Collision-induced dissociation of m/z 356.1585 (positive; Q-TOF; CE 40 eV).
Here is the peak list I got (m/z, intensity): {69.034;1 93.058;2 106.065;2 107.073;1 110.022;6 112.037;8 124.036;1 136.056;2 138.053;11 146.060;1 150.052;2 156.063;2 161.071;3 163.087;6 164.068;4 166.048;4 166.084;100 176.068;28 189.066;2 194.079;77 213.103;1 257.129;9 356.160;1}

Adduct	[M+H]+
Fragments	257.129 C15H17N2O2+, 194.079 C8H11F3NO+, 176.068 C8H9F3N+, 166.084 C7H11F3N+, 163.087 C9H11N2O+, 138.053 C5H7F3N+, 112.037 C3H5F3N+, 110.022 C3H3F3N+
Formula	C17H20F3N3O2
Smiles	O=C1CCc2ccc(NC(=O)C3CCN(CC(F)(F)F)CC3)cc2N1
